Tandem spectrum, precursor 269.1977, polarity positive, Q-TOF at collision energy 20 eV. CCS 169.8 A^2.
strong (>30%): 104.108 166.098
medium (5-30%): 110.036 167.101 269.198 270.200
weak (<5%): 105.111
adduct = [M+H]+
fragments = 166.098 C8H12N3O+; 110.036 C4H4N3O+; 104.108 C5H14NO+
formula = C13H24N4O2
groups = alcohol; urea; pyrazole
smiles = CC(C)Cn1cc(NC(=O)N(CCO)C(C)C)cn1
